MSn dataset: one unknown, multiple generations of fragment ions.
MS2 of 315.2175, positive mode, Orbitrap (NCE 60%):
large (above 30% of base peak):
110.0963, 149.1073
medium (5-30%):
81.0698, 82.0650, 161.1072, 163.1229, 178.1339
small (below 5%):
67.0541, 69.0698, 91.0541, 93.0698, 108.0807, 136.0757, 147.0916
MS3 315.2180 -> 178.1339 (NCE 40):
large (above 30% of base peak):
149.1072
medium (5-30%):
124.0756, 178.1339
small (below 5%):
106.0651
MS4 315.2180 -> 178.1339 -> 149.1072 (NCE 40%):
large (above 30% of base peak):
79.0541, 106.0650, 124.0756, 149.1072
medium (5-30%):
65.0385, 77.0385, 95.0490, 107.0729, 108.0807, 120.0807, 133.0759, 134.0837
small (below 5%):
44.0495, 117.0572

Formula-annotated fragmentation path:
C18H27N4O+ -(C8H11NO)-> C10H16N3+ -(CH3N)-> C9H13N2+
Question: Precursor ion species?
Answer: [M+H]+
Question: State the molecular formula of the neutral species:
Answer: C18H26N4O
Question: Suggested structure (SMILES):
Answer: C1c2c(ccnc2N(C)C)CCN1C(=O)C12CCCC1NCC2
